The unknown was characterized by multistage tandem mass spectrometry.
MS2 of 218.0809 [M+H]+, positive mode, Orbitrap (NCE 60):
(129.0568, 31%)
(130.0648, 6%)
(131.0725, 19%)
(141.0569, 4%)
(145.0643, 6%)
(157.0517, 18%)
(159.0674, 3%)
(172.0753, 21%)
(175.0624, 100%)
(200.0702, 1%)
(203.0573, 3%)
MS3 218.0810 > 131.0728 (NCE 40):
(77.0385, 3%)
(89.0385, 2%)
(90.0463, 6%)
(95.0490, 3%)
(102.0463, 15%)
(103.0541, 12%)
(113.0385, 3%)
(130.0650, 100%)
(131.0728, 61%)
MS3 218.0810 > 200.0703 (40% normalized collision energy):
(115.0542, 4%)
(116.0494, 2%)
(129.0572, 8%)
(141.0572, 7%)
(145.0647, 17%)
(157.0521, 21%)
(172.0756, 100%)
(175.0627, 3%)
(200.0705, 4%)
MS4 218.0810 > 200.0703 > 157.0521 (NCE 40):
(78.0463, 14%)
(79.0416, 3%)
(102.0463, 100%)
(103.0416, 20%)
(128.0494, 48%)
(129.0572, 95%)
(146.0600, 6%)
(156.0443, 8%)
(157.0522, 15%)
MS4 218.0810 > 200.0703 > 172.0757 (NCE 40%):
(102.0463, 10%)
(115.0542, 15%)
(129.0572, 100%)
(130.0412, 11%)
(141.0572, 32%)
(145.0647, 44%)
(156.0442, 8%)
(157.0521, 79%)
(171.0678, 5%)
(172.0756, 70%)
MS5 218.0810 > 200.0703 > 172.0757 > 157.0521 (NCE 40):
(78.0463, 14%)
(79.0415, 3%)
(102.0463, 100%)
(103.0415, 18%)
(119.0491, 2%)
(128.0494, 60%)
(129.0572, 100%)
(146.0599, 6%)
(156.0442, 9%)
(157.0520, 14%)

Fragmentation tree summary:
C12H12NO3+ -(C3H3O3)-> C9H9N+
C12H12NO3+ -(H2O)-> C12H10NO2+ -(C2H3O)-> C10H7NO+
C12H12NO3+ -(H2O)-> C12H10NO2+ -(CO)-> C11H10NO+ -(CH3)-> C10H7NO+
formula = C12H11NO3
smiles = COc1ccc2cc(C(=O)O)c(C)nc2c1
